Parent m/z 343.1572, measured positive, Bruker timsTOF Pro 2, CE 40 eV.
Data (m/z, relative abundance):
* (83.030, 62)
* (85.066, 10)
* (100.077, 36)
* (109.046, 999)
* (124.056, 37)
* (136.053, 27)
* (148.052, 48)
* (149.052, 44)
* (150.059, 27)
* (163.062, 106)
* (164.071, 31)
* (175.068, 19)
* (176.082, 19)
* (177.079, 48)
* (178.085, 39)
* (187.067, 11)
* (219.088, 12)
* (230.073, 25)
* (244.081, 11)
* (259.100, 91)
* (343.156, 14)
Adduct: [M+H]+
Formula: C18H19FN4O2
Smiles: Cc1noc2ncnc(N(Cc3cccc(F)c3)CC3CCCO3)c12
